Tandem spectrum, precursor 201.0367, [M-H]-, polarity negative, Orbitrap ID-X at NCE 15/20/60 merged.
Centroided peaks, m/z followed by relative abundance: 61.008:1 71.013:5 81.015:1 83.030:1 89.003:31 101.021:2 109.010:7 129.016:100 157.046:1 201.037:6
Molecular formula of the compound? C9H8F2O3. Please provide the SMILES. CC(Oc1ccc(F)c(F)c1)C(=O)O. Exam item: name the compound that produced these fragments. 2-(3,4-difluorophenoxy)propanoic acid.
